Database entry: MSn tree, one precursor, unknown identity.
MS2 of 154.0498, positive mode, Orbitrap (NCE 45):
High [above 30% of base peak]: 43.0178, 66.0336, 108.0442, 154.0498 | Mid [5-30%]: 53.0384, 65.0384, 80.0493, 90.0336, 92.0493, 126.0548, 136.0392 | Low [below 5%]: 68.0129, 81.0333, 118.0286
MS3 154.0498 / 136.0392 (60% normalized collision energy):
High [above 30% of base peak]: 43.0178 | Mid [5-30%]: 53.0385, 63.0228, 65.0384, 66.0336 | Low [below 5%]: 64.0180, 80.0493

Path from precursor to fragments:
C7H8NO3+, minus H2O gives C7H6NO2+
1. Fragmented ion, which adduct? [M+H]+
2. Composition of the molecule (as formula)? C7H7NO3
3. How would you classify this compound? Organoheterocyclic compounds > Pyridines and derivatives
4. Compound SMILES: OC(=O)c1cc(C)[nH]c(=O)c1
